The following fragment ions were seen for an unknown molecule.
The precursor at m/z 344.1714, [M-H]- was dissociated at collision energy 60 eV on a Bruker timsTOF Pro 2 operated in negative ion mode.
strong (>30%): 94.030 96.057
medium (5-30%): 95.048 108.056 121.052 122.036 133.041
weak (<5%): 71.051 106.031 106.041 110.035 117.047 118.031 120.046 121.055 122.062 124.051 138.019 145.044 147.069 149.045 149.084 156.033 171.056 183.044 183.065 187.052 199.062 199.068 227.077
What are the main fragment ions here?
133.041 C7H5N2O-; 122.036 C5H4N3O-; 121.052 C5H5N4-; 110.035 C4H4N3O-; 108.056 C5H6N3-; 106.041 C5H4N3-; 96.057 C4H6N3-; 94.030 C5H4NO-
What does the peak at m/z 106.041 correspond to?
C5H4N3-
Which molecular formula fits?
C17H23N5O3
Calculate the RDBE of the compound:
9
Structural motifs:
amide, pyridine, morpholine
SMILES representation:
Cc1n[nH]c(C2CN(C(=O)c3cccnc3OCC(C)C)CCO2)n1
